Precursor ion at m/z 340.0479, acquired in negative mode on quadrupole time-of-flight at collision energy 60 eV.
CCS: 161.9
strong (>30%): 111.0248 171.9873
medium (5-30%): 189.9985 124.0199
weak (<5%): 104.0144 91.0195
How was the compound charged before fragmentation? [M-H]-. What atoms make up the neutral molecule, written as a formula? C12H14F3NO5S. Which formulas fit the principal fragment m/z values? 189.9985 C6H5FNO3S-, 171.9873 C6H3FNO2S-, 111.0248 C6H4FO-. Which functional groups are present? carboxylic acid, sulfonamide, benzene ring, aryl fluoride. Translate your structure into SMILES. CC(C)C(NS(=O)(=O)c1cc(F)ccc1OC(F)F)C(=O)O.
